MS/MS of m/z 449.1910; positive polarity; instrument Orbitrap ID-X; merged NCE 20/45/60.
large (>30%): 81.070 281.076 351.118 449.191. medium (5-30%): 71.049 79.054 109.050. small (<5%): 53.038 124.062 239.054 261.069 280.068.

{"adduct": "[M+H]+", "precursor_ion": "C21H24F3N6O2+", "fragments": "351.118 C15H14F3N6O+; 261.069 C11H7F2N6+; 81.070 C6H9+; 79.054 C6H7+; 71.049 C4H7O+", "formula": "C21H23F3N6O2", "rdbe": "12", "name": "Tanzisertib", "smiles": "OC1CCC(Nc2ncc3nc(Nc4c(F)cc(F)cc4F)n(C4CCOC4)c3n2)CC1"}
